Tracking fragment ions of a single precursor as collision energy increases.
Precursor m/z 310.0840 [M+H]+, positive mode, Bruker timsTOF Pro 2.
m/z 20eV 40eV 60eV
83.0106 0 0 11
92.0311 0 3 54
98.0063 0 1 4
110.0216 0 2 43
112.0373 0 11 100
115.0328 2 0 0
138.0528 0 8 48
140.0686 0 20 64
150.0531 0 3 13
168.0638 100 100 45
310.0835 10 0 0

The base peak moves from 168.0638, C6H9F3NO+, at the lowest energy to 112.0373, C3H5F3N+, at the highest.
{"fragments": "168.0638 C6H9F3NO+, 150.0531 C6H7F3N+, 140.0686 C5H9F3N+, 138.0528 C5H7F3N+, 112.0373 C3H5F3N+, 110.0216 C3H3F3N+, 92.0311 C3H4F2N+, 83.0106 C2H2F3+", "formula": "C11H14F3N3O2S", "smiles": "O=C(NCc1nccs1)C1COCCN1CC(F)(F)F"}
